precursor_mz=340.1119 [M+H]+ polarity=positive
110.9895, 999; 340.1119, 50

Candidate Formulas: C13H20F2NO5P (-0.3 ppm), C18H17N3O2S (+1.4 ppm), C9H18ClN7O5 (-3.5 ppm); 38 CHNOPSFCl formulas within 5 ppm
Formula: C18H17N3O2S
Fragments: 110.9895 C5H3OS+
Smiles: Cc1noc(C2CN(C(=O)c3cccs3)CC2c2ccccc2)n1
Instrument: Orbitrap ID-X
Collision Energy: NCE 30
